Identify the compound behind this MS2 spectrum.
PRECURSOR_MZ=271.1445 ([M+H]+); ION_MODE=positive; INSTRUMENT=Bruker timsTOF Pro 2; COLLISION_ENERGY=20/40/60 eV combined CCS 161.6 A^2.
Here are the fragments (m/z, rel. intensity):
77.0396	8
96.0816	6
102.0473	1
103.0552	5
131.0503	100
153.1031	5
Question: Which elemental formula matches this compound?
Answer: C16H18N2O2
Question: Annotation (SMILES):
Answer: CCC(C#N)(CC)C(=O)NCc1cccc2occc12
